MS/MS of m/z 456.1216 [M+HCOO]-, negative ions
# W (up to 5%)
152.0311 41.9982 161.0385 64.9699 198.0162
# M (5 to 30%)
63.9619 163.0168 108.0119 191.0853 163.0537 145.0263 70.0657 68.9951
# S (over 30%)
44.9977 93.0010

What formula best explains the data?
C16H21F4N3O3S
Anyone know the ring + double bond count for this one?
6
Q: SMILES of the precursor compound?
CCS(=O)(=O)N1CCC(NC(=O)NCc2ccc(F)cc2C(F)(F)F)CC1
MS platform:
Orbitrap ID-X
Energy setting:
60% (normalized)
